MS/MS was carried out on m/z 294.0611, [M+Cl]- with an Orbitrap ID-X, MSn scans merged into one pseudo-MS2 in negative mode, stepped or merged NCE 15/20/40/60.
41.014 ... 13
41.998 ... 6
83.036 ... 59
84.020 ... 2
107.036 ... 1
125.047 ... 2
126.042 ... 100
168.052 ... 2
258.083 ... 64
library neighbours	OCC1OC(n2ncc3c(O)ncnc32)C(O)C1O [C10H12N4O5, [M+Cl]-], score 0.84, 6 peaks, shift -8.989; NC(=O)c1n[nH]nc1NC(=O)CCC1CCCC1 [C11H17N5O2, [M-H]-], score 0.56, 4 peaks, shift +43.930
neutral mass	259.0917
candidate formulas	C8H13N5O5 (+0.1 ppm), C6H15F2N5O2S (+1.0 ppm), C11H18ClN3S (+2.7 ppm); 9 CHNOPSFCl formulas within 5 ppm
formula	C8H13N5O5
precursor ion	C8H13ClN5O5-
fragments	258.083 C8H12N5O5-, 126.042 C3H4N5O-, 83.036 C2H3N4-
neutral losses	ClH (hydrogen chloride) to 258.083
smiles	Nc1nc(N)n(C2OC(CO)C(O)C2O)c(=O)n1
name	6-Amino-5-azacytidine
